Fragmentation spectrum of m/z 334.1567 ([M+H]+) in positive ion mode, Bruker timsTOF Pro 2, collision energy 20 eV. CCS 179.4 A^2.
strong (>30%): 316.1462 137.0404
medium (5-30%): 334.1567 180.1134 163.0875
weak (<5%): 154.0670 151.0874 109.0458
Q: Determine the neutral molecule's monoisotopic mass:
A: 333.1489
Q: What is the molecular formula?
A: C17H20FN3O3
Q: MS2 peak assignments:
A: 316.1462 C17H19FN3O2+; 180.1134 C9H14N3O+; 137.0404 C8H6FO+
Q: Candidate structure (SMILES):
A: Cc1noc(C2CC(O)C(CNC(=O)c3cccc(F)c3C)C2)n1
